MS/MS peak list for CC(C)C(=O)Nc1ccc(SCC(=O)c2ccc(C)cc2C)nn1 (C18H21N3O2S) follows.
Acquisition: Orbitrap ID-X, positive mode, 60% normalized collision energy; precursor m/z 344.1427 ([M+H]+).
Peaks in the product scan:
strong (>30%): 133.065 [C9H9O+] 140.028 [C5H6N3S+]
medium (5-30%): 91.054 [C7H7+] 105.070 [C8H9+] 117.070 [C9H9+] 119.085 [C9H11+] 147.080 [C10H11O+] 168.023 [C6H6N3OS+]
